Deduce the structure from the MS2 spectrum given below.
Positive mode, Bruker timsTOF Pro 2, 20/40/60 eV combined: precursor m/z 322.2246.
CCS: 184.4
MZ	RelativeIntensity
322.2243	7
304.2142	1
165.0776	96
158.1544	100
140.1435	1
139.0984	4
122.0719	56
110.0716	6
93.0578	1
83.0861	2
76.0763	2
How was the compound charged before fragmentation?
[M+H]+
Molecular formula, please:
C16H27N5O2
Name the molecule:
1-cyclohexyl-1-(2-hydroxypropyl)-3-({5H,6H,7H-pyrrolo[2,1-c][1,2,4]triazol-3-yl}methyl)urea
Q: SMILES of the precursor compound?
CC(O)CN(C(=O)NCc1nnc2n1CCC2)C1CCCCC1
